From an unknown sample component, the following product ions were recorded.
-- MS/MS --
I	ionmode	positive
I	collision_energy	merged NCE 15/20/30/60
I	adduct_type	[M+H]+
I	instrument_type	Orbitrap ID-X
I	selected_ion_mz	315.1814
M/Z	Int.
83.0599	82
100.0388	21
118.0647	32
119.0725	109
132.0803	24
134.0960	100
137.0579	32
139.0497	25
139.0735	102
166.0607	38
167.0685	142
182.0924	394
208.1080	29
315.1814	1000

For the [M+H]+ case the neutral comes to 315.1814 - 1.0073 = 314.1741 Da.
16 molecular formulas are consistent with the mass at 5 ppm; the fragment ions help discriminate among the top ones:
C17H22N4O2 -0.5 ppm, 100%
C9H24ClFN8O -1.4 ppm, 75%
C14H23FN4O3 -4.1 ppm, 100%
Coverage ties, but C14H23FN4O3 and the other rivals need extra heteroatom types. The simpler C17H22N4O2 is right (-0.5 ppm; RDBE 9).
Going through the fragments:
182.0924 C8H12N3O2+, loss of C9H11N
167.0685 C7H9N3O2+, loss of C10H14N
139.0735 C6H9N3O+, loss of C11H14NO
134.0960 C9H12N+, loss of C8H11N3O2
119.0725 C8H9N+, loss of C9H14N3O2
It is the C17H22N4O2 compound drawn as COc1cc(OC)nc(N2CCN(c3cccc(C)c3)CC2)n1.
